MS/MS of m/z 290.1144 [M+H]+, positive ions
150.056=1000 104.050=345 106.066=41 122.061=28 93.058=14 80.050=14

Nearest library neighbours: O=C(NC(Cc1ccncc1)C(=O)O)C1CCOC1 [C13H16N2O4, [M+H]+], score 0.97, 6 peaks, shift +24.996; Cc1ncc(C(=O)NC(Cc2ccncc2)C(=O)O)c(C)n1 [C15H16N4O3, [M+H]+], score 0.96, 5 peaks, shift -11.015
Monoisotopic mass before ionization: 289.1063
Possible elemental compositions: C8H21Cl2N5O2 (-0.4 ppm), C14H15N3O4 (+3.0 ppm), C12H12FN7O (-5.6 ppm), C14H18ClF2NO (+9.1 ppm), C9H13F2N7O2 (-9.5 ppm); 33 CHNOPSFCl formulas within 10 ppm
Candidate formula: C14H15N3O4
Major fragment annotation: 150.056 C8H8NO2+, 106.066 C7H8N+, 104.050 C7H6N+
Which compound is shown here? 2-[(3,5-dimethyl-1,2-oxazol-4-yl)formamido]-3-(pyridin-4-yl)propanoic acid
Proposed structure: Cc1noc(C)c1C(=O)NC(Cc1ccncc1)C(=O)O
Which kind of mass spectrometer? Bruker timsTOF Pro 2
CE: 40 eV
Collision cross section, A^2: 169.6
